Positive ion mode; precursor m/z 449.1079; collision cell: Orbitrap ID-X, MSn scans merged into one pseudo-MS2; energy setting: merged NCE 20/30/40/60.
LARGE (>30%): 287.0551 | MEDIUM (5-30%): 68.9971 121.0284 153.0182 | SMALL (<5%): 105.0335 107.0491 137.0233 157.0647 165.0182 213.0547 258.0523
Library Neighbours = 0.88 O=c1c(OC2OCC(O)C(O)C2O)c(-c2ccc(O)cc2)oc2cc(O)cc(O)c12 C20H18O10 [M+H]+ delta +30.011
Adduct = [M+H]+
Formula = C21H20O11
Diagnostic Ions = 153.0182 = flavonoid A-ring RDA ion (1,3A+)
Class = Flavonoids / Flavonoid glycosides
Np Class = Shikimates and Phenylpropanoids / Flavonoids / Flavonols
Smiles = O=c1c(O)c(-c2ccc(O)cc2)oc2cc(OC3OC(CO)C(O)C(O)C3O)cc(O)c12
Reported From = Sedum sarmentosum, Maclura pomifera, Maclura cochinchinensis and others
